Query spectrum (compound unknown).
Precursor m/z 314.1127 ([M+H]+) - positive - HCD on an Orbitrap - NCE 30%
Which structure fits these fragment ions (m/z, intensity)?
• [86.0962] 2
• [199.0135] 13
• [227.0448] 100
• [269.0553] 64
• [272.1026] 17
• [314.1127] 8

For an [M+H]+ ion, the uncharged species has mass 314.1127 - 1.0073 = 313.1054 Da.
Taking C14H17F2N3OS from the 22 candidates at 5 ppm (-2.0 ppm error, RDBE 7).
So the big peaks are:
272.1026 C12H16F2N3S+, loss of ketene (C2H2O)
269.0553 C12H11F2N2OS+, loss of dimethylamine or ethylamine (C2H7N)
227.0448 C10H9F2N2S+, loss of C4H9NO
199.0135 C8H5F2N2S+, loss of C6H13NO
Product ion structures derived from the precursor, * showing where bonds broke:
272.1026 *N(CCCN(C)C)c1nc2c(F)cc(F)cc2s1
269.0553 *CCCN(C(C)=O)c1nc2c(F)cc(F)cc2s1
227.0448 *CCCN(*)c1nc2c(F)cc(F)cc2s1
199.0135 *CN(*)c1nc2c(F)cc(F)cc2s1
Taken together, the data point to CC(=O)N(CCCN(C)C)c1nc2c(F)cc(F)cc2s1 (C14H17F2N3OS).
